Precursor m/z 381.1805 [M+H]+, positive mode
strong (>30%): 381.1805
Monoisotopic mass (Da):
380.1736
What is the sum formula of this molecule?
C22H24N2O4
MS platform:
Orbitrap ID-X
Collision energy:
NCE 20%
